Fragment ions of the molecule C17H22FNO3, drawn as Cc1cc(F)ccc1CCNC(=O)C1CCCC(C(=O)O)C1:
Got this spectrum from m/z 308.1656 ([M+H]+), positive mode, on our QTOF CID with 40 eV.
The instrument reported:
'81.0706': 9 (C6H9+), '91.0550': 4, '115.0551': 11, '117.0705': 16, '135.0611': 4 (C9H8F+),
'137.0768': 100 (C9H10F+), '180.0825': 3 (C10H11FNO+), '262.1609': 2 (C16H21FNO+)
